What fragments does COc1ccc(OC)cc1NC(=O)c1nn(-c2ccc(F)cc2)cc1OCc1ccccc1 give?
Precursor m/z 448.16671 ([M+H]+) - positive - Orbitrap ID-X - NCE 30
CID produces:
>30%	91.05423 [C7H7+]	205.04108 [C10H6FN2O2+]	223.05164
5-30%	153.07851 [C8H11NO2+]	166.08650	191.06160 [C10H8FN2O+]	244.13345	269.10879 [C16H14FN2O+]	295.08853 [C17H12FN2O2+]	357.11166	430.15588 [C25H21FN3O3+]
<5%	148.11235	158.06027 [C10H8NO+]	190.14687	234.10261	236.11842
